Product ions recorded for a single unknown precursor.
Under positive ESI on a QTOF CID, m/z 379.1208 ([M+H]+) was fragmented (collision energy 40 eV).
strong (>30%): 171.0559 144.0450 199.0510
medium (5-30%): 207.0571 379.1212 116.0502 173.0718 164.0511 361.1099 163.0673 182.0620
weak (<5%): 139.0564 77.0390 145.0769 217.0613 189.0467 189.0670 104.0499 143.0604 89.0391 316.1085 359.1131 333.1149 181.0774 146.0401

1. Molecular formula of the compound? C20H15FN4O3
2. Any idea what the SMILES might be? O=C(Nc1ccc2c(c1F)CCNC2=O)c1cnc(Oc2ccccc2)cn1
